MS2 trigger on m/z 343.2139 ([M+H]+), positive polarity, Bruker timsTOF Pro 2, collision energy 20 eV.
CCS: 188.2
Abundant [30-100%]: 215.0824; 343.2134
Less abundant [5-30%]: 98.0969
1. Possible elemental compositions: C13H32Cl2N6 (+0.2 ppm), C10H28FN8O2P (+2.7 ppm), C19H26N4O2 (+3.1 ppm), C16H30N4O2S (-6.8 ppm); 32 CHNOPSFCl formulas within 10 ppm
2. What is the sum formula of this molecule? C19H26N4O2
3. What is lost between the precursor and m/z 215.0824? C7H16N2
4. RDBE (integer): 9
5. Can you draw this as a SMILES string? COc1ccccc1-n1ncc(C(=O)N(C)C2CCN(C)CC2)c1C
6. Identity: 1-(2-methoxyphenyl)-N,5-dimethyl-N-(1-methylpiperidin-4-yl)-1H-pyrazole-4-carboxamide
